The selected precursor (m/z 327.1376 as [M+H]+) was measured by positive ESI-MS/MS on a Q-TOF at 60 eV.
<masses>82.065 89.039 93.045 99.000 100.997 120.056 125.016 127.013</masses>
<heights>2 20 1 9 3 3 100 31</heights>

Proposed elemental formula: C18H19ClN4. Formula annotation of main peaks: 125.016 C7H6Cl+, 120.056 C6H6N3+, 89.039 C7H5+. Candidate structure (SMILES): Clc1ccc(CN2CCC(c3nnc4ccccn34)CC2)cc1. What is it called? 1-[(4-chlorophenyl)methyl]-4-{[1,2,4]triazolo[4,3-a]pyridin-3-yl}piperidine.
